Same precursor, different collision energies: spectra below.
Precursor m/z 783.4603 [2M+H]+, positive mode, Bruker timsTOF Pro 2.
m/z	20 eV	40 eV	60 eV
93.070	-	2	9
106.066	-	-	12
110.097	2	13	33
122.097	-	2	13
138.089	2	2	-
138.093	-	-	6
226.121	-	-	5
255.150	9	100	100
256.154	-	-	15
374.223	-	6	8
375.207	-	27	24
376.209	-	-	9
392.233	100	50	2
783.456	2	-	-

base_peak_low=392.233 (C24H30N3O2+); base_peak_high=255.150 (C16H19N2O+)
formula: C24H29N3O2
smiles: c1(N(CC)C(=O)Cc2ccc(NC(=O)C3(N)CC4(CCC4)C3)cc2)ccccc1
